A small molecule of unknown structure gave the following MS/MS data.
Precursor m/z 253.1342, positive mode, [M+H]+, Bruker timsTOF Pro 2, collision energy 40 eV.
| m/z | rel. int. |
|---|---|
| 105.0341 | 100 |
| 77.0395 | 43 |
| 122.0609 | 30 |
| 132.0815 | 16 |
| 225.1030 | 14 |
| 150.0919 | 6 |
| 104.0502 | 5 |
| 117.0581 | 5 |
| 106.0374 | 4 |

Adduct [M+H]+ -> M = 253.1342 - 1.0073 = 252.1269 Da
The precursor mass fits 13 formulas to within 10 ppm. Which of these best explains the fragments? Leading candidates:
C8H18ClFN6 +1.5 ppm, 76%
C13H17FN2O2 -1.9 ppm, 92%
C16H16N2O +2.6 ppm, 98%
C14H21O2P -3.9 ppm, 64%
C6H14F2N8O +4.2 ppm, 79%
The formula C16H16N2O best accounts for the observed fragments, at +2.6 ppm and RDBE 10.
The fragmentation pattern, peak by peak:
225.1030 C14H13N2O+, loss of ethylene (C2H4)
132.0815 C9H10N+, loss of C7H7NO
122.0609 C7H8NO+, loss of C9H9N
105.0341 C7H5O+, loss of C9H12N2; benzoyl
77.0395 C6H5+, loss of C10H12N2O; phenyl
Which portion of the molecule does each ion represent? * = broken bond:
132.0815 *c1ccc2c(c1)NCCC2
122.0609 *NC(=O)c1ccccc1
105.0341 *C(=O)c1ccccc1
77.0395 *c1ccccc1
Result: N-(1,2,3,4-tetrahydroquinolin-7-yl)benzamide | C16H16N2O | O=C(Nc1ccc2c(c1)NCCC2)c1ccccc1
